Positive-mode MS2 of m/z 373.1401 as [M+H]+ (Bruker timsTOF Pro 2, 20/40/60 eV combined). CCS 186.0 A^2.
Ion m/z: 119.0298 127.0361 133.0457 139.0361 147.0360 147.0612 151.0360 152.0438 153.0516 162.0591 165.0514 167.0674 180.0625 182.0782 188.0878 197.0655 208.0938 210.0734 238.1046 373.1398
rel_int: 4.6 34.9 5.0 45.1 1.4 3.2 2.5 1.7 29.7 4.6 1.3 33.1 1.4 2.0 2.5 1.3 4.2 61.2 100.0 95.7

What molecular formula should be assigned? C17H22F2N2O3S. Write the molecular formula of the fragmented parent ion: C17H23F2N2O3S+. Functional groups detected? amide; sulfone; tertiary amine; benzene ring; aryl fluoride. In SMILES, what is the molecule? O=C(NCCN1CCS(=O)(=O)CC1)C1(c2ccc(F)cc2F)CCC1.
